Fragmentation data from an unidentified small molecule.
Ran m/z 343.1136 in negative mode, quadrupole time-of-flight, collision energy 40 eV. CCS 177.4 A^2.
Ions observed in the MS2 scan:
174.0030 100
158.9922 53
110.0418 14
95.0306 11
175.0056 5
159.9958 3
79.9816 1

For [M-H]- the neutral molecule weighs 343.1136 + 1.0073 = 344.1209.
Formula: C15H21FN2O4S, +0.8 ppm, RDBE 6 (one of 78 candidates at 10 ppm).
The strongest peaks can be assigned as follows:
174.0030 C6H5FNO2S-, loss of C9H15NO2
158.9922 C6H4FO2S-, loss of C9H16N2O2
95.0306 C6H4F-, loss of C9H16N2O4S
The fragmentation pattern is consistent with CC1CN(C(=O)CCCNS(=O)(=O)c2ccc(F)cc2)CCO1, formula C15H21FN2O4S.
